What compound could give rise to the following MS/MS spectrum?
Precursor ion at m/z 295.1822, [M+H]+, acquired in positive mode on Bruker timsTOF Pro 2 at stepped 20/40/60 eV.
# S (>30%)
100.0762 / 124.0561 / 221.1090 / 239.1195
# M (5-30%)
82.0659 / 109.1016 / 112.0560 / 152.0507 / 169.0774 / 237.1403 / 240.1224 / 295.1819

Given [M+H]+, one obtains M = 295.1822 - 1.0073 = 294.1749 Da.
13 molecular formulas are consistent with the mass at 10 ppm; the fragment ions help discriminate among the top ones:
C16H23FN2O2 +1.9 ppm, 97%
C19H22N2O +5.8 ppm, 81%
C9H20F2N8O +7.2 ppm, 75%
C11H26N4O3S +8.0 ppm, 61%
C16H23FN2O2 accounts for m/z 124.0561 as C7H7FN+, something the runner-up C19H22N2O cannot do.
Selected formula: C16H23FN2O2 (error +1.9 ppm, RDBE 6).
Which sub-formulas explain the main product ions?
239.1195 C12H16FN2O2+, loss of C4H8
221.1090 C12H14FN2O+, loss of C4H10O
169.0774 C8H10FN2O+, loss of C8H14O
124.0561 C7H7FN+, loss of C9H17NO2
100.0762 C5H10NO+, loss of C11H14FNO
Proposed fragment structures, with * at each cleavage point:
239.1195 *OC(C)(C)C(*)NCC(=O)Nc1ccccc1F
221.1090 *C(NCC(=O)Nc1ccccc1F)C(*)(C)C
169.0774 *NCC(=O)Nc1ccccc1F
Identified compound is N-(2-fluorophenyl)-2-[(2,2,5,5-tetramethyloxolan-3-yl)amino]acetamide; C16H23FN2O2; CC1(C)CC(NCC(=O)Nc2ccccc2F)C(C)(C)O1
Note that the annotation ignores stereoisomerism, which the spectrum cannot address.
